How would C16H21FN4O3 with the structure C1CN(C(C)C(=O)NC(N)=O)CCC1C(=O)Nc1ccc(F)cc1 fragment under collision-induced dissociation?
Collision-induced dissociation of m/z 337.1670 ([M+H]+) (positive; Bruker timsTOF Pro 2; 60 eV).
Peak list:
strong (>30%): 94.0664 110.0408 110.0969 138.0355 138.0932
medium (5-30%): 82.0662 150.0360 206.0983
Ion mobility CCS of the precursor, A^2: 270.1
